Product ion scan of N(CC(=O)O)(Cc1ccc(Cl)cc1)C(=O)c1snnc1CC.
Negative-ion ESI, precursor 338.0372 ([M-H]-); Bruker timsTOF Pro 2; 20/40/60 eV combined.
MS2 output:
strong (>30%): 138.0115 166.0066 220.0537
medium (5-30%): 85.0125 266.0418
weak (<5%): 111.0013 250.0664 338.0383
Collision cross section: 176.8
